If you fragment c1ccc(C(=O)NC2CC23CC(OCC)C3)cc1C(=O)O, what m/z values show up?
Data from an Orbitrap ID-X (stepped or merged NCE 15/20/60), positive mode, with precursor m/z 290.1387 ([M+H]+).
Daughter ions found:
43.0177 2 C2H3O+
65.0383 35 C5H5+
79.0540 6 C6H7+
93.0331 3 C6H5O+
95.0488 3 C6H7O+
96.0807 5 C6H10N+
97.0647 21 C6H9O+
111.0437 2
121.0280 30 C7H5O2+
125.0961 11 C8H13O+
139.0387 8
149.0233 100 C8H5O3+
166.0500 6 C8H8NO3+
244.0969 12 C14H14NO3+
290.1389 9 C16H20NO4+
